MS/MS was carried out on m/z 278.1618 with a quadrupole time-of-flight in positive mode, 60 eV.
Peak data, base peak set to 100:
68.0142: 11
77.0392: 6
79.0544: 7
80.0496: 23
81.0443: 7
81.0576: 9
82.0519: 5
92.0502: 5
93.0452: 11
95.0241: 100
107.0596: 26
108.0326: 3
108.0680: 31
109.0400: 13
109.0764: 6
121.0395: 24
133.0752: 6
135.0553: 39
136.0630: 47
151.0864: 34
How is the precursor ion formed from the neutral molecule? [M+H]+. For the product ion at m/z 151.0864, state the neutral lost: C5H9N3O. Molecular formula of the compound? C13H19N5O2. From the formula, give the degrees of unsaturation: 7. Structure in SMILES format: Cc1nc(C(C)NC(=O)c2c[nH]nc2C(C)(C)C)no1.
